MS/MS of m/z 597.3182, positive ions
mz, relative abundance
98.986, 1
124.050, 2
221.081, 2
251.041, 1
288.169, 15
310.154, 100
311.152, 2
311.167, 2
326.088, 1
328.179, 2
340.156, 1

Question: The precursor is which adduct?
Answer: [2M+Na]+
Question: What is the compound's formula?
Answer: C16H21N3O2
Question: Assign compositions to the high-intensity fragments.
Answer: 310.154 C16H21N3NaO2+
Question: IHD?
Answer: 8
Question: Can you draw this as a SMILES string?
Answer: c1(=O)[nH]c2ccc(NC(=O)CCC3CCCC3)cc2n1C
Question: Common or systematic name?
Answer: 3-cyclopentyl-N-(3-methyl-2-oxo-2,3-dihydro-1H-1,3-benzodiazol-5-yl)propanamide
Question: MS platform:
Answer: Bruker timsTOF Pro 2
Question: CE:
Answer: stepped 20/40/60 eV
Question: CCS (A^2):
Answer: 258.1
